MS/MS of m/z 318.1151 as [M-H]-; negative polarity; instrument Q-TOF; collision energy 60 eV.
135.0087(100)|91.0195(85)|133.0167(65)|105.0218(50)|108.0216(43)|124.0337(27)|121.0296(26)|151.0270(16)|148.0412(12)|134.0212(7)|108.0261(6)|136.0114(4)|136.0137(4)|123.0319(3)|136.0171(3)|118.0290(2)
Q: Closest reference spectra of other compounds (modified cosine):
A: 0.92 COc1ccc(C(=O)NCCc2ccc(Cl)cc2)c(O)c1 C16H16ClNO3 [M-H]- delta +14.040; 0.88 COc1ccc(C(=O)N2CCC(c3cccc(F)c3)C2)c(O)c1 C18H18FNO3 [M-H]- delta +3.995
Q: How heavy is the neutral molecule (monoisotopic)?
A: 319.1220
Q: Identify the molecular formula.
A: C17H18FNO4
Q: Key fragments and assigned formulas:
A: 135.0087 C7H3O3-, 133.0167 C7H3NO2-, 108.0216 C6H4O2-, 105.0218 C6H3NO-, 91.0195 C6H3O-
Q: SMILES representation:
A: COc1ccc(C(=O)NCCc2ccc(OC)c(F)c2)c(O)c1
